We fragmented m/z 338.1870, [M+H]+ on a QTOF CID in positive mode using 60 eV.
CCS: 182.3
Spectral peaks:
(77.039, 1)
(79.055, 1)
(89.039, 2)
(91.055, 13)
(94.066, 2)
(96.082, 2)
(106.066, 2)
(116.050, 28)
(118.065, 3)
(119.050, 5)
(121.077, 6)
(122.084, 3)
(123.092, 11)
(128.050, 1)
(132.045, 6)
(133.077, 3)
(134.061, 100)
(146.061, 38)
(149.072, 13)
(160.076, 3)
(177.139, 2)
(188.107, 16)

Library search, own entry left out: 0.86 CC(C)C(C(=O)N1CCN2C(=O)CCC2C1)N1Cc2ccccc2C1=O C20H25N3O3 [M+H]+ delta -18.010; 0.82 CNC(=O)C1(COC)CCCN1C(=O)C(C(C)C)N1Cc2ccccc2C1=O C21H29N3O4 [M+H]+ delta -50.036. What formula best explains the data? C20H23N3O2. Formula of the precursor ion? C20H24N3O2+. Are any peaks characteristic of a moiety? 91.055 = benzyl/tropylium. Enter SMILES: Cc1ccnc(C)c1NC(=O)C(C(C)C)N1Cc2ccccc2C1=O.
